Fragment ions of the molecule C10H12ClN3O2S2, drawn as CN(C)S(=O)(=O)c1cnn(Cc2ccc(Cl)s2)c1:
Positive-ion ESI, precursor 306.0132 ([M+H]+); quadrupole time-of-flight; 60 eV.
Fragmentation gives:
[130.9721, 100]  [87.0001, 9]  [94.9952, 7]  [78.9412, 5]  [96.0031, 2]
CCS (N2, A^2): 166.3
